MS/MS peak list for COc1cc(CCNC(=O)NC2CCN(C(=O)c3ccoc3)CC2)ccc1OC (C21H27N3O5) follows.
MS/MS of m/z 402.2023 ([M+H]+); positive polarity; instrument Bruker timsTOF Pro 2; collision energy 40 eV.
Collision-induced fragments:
95.0128 79 C5H3O2+
124.0396 8 C6H6NO2+
150.0679 13 C7H8N3O+
165.0915 100 C10H13O2+
178.0869 74 C10H12NO2+
195.1132 10 C10H15N2O2+
208.0977 3 C11H14NO3+
221.0923 8 C11H13N2O3+
CCS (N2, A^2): 183.4
